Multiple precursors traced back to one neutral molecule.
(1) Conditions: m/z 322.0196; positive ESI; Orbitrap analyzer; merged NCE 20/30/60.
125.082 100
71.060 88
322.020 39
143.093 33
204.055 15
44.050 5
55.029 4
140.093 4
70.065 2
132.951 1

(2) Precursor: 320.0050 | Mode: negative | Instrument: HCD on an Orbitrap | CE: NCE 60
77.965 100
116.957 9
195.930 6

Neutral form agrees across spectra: 321.0123 from 322.0196 as [M+H]+, 321.0123 from 320.0050 as [M-H]-.
{"formula": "C9H12ClN5O2S2", "fragments": "from the [M+H]+ precursor, 204.055 C5H10N5O2S+; 140.093 C5H10N5+; 125.082 C5H9N4+; 44.050 C2H6N+", "smiles": "c1(S(=O)(=O)NCc2nc(N(C)C)n[nH]2)sccc1Cl"}
